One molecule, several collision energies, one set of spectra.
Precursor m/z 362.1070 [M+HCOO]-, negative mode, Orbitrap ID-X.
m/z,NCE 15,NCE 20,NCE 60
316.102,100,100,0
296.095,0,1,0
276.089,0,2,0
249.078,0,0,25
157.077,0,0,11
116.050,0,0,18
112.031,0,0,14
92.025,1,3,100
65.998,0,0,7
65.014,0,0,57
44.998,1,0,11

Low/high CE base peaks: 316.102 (C15H12F2N5O-) / 92.025 (C4H2N3-).
FRAGMENTS	316.102 C15H12F2N5O-, 249.078 C14H9N4O-, 157.077 C10H9N2-, 112.031 C4H3FN3-, 92.025 C4H2N3-, 65.014 C3HN2-
FORMULA	C15H13F2N5O
SMILES	Cc1nn(-c2ccccc2)cc1C(=O)Nc1cnn(C(F)F)c1
